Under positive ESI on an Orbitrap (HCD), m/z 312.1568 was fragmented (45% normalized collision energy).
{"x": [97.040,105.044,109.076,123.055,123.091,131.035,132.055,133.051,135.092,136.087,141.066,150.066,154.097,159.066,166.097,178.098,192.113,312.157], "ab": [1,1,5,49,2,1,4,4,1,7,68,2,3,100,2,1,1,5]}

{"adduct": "[M+H]+", "formula": "C15H17N7O", "smiles": "Cc1cc(C(=O)N(C)C2CN(c3nccnc3C#N)C2)nn1C"}
